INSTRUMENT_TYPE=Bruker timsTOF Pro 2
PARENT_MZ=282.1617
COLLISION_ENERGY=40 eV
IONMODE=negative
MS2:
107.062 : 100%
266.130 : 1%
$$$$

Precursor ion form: [M-H]-
Calc. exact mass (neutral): 283.1685
Identify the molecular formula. C17H21N3O
Structure, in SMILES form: CCc1ccc(NC(=O)c2cnc(C)nc2C)cc1CC
Which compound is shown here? N-(3,4-diethylphenyl)-2,4-dimethylpyrimidine-5-carboxamide
